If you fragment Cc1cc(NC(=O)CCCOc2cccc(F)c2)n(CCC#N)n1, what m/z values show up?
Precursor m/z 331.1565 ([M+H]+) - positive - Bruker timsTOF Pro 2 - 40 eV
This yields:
# big peaks (above 30% of base peak)
98.0714 [C4H8N3+], 151.0982 [C7H11N4+]
# mid-size peaks (5-30%)
69.0337 [C4H5O+], 110.0710 [C5H8N3+], 124.0507 [C5H6N3O+], 125.0401 [C7H6FO+], 134.0714 [C7H8N3+], 166.0979 [C8H12N3O+]
# small peaks (below 5%)
81.0450 [C4H5N2+], 148.0874 [C8H10N3+], 219.1247
